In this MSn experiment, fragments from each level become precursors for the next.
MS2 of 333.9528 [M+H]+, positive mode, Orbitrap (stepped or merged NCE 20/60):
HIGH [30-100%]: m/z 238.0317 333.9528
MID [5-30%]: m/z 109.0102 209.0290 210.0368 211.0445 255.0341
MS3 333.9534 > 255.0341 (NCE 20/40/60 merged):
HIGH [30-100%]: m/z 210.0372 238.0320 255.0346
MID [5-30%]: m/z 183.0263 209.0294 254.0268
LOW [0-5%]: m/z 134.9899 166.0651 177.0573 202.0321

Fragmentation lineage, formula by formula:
C14H9BrNO2S+ -(Br)-> C14H9NO2S+
{"formula": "C14H8BrNO2S", "smiles": "O=C(O)c1ccc2nc(-c3ccccc3Br)sc2c1", "name": "2-(2-bromophenyl)-1,3-benzothiazole-6-carboxylic acid"}
